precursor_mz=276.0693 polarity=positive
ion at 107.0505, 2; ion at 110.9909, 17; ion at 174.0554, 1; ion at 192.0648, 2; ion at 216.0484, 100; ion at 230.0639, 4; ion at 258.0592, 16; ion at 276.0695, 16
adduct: [M+H]+
candidate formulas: C14H13NO3S (+1.5 ppm), C9H16F3NOS2 (-1.9 ppm), C8H19Cl2N3OS (-2.1 ppm), C10H12F2N3O2P (-5.4 ppm); 33 CHNOPSFCl formulas within 10 ppm
formula: C14H13NO3S
neutral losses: H2O (water) to 258.0592; CH2O2 (formic acid (or H2O + CO)) to 230.0639; C2H4O2 (acetic acid) to 216.0484
smiles: c1(NC(=O)c2ccsc2)ccc(CCC(=O)O)cc1
instrument: Bruker timsTOF Pro 2
collision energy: 20 eV
ccs: 165.7
